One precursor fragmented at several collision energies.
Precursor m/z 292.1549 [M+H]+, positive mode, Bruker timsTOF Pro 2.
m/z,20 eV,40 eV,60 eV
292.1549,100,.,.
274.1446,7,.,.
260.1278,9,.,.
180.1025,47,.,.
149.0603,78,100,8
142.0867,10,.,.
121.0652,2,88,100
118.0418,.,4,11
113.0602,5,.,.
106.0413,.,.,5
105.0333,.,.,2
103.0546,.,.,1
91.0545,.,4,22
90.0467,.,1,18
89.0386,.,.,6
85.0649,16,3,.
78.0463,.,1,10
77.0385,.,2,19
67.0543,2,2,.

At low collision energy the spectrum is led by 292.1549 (C16H22NO4+); at high energy, 121.0652 (C8H9O+) takes over.
fragments	180.1025 C10H14NO2+; 149.0603 C9H9O2+; 121.0652 C8H9O+; 118.0418 C8H6O+; 91.0545 C7H7+; 90.0467 C7H6+; 85.0649 C5H9O+; 78.0463 C6H6+
formula	C16H21NO4
smiles	COC(=O)c1ccc(CN(C)C(=O)C2CCOCC2)cc1
